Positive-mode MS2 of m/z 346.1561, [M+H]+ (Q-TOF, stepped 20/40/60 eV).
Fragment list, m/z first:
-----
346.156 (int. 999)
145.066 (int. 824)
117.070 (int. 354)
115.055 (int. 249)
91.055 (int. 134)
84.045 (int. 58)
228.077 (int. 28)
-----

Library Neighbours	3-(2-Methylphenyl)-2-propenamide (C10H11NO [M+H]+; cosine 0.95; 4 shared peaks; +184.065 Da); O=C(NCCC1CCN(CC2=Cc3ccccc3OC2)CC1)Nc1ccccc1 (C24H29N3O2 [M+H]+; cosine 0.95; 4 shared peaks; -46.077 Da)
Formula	C21H19N3O2
Fragments	145.066 C10H9O+, 117.070 C9H9+, 115.055 C9H7+, 91.055 C7H7+
Diagnostic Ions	91.055 = benzyl/tropylium
Smiles	Cc1cc(=O)[nH]c(-c2cccc(NC(=O)c3ccc4c(c3)CCC4)c2)n1
